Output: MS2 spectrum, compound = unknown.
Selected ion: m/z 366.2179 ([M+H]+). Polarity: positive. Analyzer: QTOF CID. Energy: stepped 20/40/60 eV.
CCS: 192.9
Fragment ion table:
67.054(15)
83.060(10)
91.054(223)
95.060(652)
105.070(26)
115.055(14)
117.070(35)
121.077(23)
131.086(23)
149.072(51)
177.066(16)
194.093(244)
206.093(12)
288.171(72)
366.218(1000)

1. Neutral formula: C22H27N3O2
2. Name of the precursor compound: 3-[(1-methyl-1H-pyrazol-4-yl)methyl]-1-[(4-phenylcyclohexyl)methyl]pyrrolidine-2,5-dione
3. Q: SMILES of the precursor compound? Cn1cc(CC2CC(=O)N(CC3CCC(c4ccccc4)CC3)C2=O)cn1
